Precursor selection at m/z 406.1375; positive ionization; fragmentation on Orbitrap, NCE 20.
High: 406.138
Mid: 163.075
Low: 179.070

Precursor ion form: [M+H]+
What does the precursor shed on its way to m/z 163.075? C10H8F3N3O
Predicted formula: C20H18F3N3O3
Sum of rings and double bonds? 12
Structure, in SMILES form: O=C(Cn1c(C(F)(F)F)nc2ccccc21)NCc1ccc2c(c1)OCCCO2
Compound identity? N-[(3,4-DIHYDRO-2H-1,5-BENZODIOXEPIN-7-YL)METHYL]-2-[2-(TRIFLUOROMETHYL)-1H-1,3-BENZODIAZOL-1-YL]ACETAMIDE
